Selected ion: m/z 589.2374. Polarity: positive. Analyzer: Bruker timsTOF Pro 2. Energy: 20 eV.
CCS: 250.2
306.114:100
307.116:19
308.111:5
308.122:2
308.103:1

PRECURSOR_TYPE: [2M+Na]+. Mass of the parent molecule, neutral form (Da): 283.1242. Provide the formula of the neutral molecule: C14H21NO3S.
